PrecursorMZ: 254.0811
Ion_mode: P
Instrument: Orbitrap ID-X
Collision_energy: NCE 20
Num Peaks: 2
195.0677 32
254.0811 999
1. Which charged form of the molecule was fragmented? [M+H]+
2. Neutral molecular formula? C15H11NO3
3. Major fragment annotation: 195.0677 C13H9NO+
4. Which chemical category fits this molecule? Organoheterocyclic compounds > Quinolines and derivatives > Benzoquinolines
5. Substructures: carboxylic acid, benzene ring, pyridine
6. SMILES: c12ccccc1n(CC(=O)O)c1ccccc1c2=O
7. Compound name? Cridanimod
